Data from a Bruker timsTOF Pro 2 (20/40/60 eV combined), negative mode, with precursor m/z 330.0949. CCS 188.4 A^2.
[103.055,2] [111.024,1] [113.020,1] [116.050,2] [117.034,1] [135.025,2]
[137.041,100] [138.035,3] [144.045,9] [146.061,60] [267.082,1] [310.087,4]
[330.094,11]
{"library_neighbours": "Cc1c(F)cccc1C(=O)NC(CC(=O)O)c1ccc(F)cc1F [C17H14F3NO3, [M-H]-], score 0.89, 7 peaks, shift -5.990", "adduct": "[M-H]-", "formula": "C18H15F2NO3", "fragments": "146.061 C9H8NO-, 144.045 C9H6NO-, 137.041 C8H6FO-", "smiles": "O=C(O)CC(NC(=O)C1Cc2ccccc21)c1ccc(F)cc1F"}
